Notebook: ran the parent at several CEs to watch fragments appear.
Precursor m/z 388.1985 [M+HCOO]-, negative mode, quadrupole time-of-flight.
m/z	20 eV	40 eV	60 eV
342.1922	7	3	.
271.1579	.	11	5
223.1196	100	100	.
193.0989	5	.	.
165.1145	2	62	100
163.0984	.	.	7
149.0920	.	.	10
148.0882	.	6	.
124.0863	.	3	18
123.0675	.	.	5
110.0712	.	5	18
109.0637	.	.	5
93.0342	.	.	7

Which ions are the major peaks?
271.1579 C15H19N4O-, 165.1145 C8H13N4-, 124.0863 C6H10N3-, 110.0712 C5H8N3-
Elemental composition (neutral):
C18H25N5O2
Structure, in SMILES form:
CCc1nc2n(n1)CC(NCc1ccccc1OCC(=O)NC)CC2
